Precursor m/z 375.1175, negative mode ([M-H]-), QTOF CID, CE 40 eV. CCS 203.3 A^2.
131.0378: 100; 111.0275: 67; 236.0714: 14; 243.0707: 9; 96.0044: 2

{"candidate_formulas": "C22H20N2O2S (+0.6 ppm), C19H24ClF3S (+2.2 ppm), C15H23ClFN4O2P (+4.4 ppm); 133 CHNOPSFCl formulas within 10 ppm", "formula": "C22H20N2O2S", "fragments": "236.0714 C15H10NO2-, 131.0378 C8H5NO-, 111.0275 C6H7S-", "name": "N-(2-{[4-(cyanomethyl)phenoxy]methyl}phenyl)-4,5-dimethylthiophene-2-carboxamide", "smiles": "Cc1cc(C(=O)Nc2ccccc2COc2ccc(CC#N)cc2)sc1C"}
